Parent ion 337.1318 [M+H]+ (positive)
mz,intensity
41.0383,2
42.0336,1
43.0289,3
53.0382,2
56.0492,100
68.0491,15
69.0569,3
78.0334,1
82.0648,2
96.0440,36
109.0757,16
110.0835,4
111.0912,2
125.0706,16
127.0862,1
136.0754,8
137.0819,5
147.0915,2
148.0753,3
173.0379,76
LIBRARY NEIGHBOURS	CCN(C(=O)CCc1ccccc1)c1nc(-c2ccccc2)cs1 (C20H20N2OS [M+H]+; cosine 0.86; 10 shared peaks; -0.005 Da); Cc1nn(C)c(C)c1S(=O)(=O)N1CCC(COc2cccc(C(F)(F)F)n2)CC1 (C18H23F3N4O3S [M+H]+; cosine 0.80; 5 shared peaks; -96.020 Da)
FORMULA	C15H20N4O3S
SMILES	c1cccc(OC2CCN(S(=O)(=O)c3c(C)nn(C)c3C)C2)n1
INSTRUMENT	Orbitrap ID-X
COLLISION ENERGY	60% (normalized)
